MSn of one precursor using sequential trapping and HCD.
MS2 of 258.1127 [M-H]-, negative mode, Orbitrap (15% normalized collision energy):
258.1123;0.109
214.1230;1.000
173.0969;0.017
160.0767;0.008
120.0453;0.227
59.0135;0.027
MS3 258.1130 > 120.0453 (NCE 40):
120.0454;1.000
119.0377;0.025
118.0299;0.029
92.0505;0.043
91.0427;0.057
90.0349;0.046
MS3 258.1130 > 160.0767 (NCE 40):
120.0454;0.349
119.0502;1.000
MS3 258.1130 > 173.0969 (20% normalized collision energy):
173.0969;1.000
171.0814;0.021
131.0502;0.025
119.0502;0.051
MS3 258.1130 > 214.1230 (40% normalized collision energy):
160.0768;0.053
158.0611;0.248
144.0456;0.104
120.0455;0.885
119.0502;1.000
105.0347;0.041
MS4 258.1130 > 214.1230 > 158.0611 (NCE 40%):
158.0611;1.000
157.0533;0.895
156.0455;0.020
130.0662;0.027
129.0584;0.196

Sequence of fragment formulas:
C15H16NO3- -(C8H10O2)-> C7H6NO-
C15H16NO3- -(C5H6O2)-> C10H10NO-
C15H16NO3- -(CO2)-> C14H16NO- -(C4H8)-> C10H8NO-
Question: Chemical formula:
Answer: C15H17NO3
Question: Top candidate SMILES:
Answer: CC=CC=CC(CC(=O)O)Nc1ccc(C=O)cc1
